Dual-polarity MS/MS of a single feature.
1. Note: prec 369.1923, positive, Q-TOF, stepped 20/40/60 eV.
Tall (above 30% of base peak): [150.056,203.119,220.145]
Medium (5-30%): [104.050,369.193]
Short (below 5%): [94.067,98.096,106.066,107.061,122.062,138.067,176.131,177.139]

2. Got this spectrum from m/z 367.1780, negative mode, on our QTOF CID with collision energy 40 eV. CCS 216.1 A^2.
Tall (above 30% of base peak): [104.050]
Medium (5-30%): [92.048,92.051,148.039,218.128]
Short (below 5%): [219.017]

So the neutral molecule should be 368.1850 from 369.1923 as [M+H]+, 368.1853 from 367.1780 as [M-H]-.
{"formula": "C20H24N4O3", "fragments": "from the [M+H]+ precursor, 220.145 C12H18N3O+, 203.119 C12H15N2O+, 150.056 C8H8NO2+, 104.050 C7H6N+", "smiles": "O=C(NC(Cc1ccncc1)C(=O)O)c1ccc(N2CCCCCC2)nc1", "name": "2-{[6-(azepan-1-yl)pyridin-3-yl]formamido}-3-(pyridin-4-yl)propanoic acid"}
